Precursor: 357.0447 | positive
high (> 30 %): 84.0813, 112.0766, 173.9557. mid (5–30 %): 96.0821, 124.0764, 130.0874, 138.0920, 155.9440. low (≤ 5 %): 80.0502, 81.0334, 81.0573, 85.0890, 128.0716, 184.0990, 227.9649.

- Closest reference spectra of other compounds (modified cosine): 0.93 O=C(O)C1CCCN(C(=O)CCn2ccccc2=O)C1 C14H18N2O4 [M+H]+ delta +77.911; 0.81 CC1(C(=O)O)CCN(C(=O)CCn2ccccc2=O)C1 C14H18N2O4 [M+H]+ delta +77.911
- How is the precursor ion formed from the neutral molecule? [M+H]+
- What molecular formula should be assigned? C14H17BrN2O4
- Fragment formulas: 173.9557 C5H5BrNO+; 155.9440 C5H3BrN+; 138.0920 C8H12NO+; 130.0874 C6H12NO2+; 124.0764 C7H10NO+; 112.0766 C6H10NO+; 96.0821 C6H10N+; 84.0813 C5H10N+
- Compound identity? 1-[3-(5-bromo-2-oxo-1,2-dihydropyridin-1-yl)propanoyl]piperidine-3-carboxylic acid
- Predicted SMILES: O=C(O)C1CCCN(C(=O)CCn2cc(Br)ccc2=O)C1
- Instrument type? Bruker timsTOF Pro 2
- Energy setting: 60 eV
- CCS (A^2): 168.9
